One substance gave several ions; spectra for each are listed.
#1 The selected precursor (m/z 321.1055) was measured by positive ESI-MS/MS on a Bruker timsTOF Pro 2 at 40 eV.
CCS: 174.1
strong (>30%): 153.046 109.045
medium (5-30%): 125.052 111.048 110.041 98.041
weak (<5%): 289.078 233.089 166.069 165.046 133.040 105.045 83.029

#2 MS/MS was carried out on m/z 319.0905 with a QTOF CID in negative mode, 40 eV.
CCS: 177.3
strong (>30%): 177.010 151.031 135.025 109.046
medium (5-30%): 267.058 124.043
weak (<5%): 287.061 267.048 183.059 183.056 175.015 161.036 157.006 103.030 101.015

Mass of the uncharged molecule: 320.0982 from 321.1055 as [M+H]+, 320.0978 from 319.0905 as [M-H]-.
{"formula": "C16H14F2N2O3", "fragments": "from the [M-H]- precursor, 267.058 C15H8FN2O2-; 177.010 C8H2FN2O2-; 151.031 C7H4FN2O-; 135.025 C8H4FO-; 109.046 C7H6F-", "smiles": "COC(=O)Nc1cc(NC(=O)Cc2ccc(F)cc2)ccc1F"}
